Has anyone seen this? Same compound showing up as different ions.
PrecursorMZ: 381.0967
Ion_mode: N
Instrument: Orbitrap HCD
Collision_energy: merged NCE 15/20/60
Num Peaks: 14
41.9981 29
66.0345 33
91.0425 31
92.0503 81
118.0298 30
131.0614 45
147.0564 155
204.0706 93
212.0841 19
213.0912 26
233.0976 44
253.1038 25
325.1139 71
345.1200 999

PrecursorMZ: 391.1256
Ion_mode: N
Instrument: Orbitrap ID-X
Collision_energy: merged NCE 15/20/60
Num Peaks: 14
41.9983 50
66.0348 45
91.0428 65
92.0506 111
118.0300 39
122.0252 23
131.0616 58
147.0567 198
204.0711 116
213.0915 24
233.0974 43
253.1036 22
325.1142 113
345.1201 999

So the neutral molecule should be 346.1273 from 381.0967 as [M+Cl]-, 346.1274 from 391.1256 as [M+HCOO]-.
1. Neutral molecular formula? C14H20F2N4O2S
2. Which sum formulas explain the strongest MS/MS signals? from the [M+Cl]- precursor, 345.1200 C14H19F2N4O2S-; 325.1139 C14H18FN4O2S-; 147.0564 C8H7N2O-; 131.0614 C8H7N2-; 92.0503 C6H6N-
3. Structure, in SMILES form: CN=S(=O)(c1ccc(NC(=O)N2CCC(F)(F)C2)cc1)N(C)C
